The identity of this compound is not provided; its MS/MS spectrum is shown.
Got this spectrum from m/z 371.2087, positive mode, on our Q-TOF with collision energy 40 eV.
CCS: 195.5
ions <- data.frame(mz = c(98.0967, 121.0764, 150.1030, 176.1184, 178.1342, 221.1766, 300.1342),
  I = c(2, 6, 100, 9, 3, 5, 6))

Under [M+H]+, neutral M equals 371.2087 - 1.0073 = 370.2014 Da.
Formula: C20H26N4O3, +2.5 ppm, RDBE 10 (one of 55 candidates at 10 ppm).
The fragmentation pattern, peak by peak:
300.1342 C16H18N3O3+, loss of C4H9N
221.1766 C12H21N4+, loss of C8H6O3
176.1184 C10H14N3+, loss of C10H13NO3
150.1030 C8H12N3+, loss of C12H15NO3
121.0764 C7H9N2+, loss of C13H18N2O3
Substructure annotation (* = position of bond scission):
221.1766 *NCc1ccnc(N2CCN(CC)CC2)c1
Candidate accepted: CCN1CCN(c2cc(CNC(=O)c3cc(OC)ccc3O)ccn2)CC1, C20H26N4O3.
